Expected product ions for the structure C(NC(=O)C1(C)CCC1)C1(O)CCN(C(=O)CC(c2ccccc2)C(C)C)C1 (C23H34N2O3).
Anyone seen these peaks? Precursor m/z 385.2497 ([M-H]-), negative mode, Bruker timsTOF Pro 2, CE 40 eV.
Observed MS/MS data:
(98.0616 3) (C5H8NO-)
(112.0765 90) (C6H10NO-)
(126.0935 12) (C7H12NO-)
(162.0908 6) (C10H12NO-)
(164.1060 4)
(166.0861 4) (C9H12NO2-)
(173.0932 3) (C7H13N2O3-)
(173.0974 16) (C12H13O-)
(180.1046 19) (C10H14NO2-)
(188.1114 4)
(190.1233 9) (C12H16NO-)
(193.1342 25) (C11H17N2O-)
(204.1392 100) (C13H18NO-)
(211.1455 73) (C11H19N2O2-)
(211.1527 14)
(258.1499 4) (C16H20NO2-)
Collision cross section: 197.3
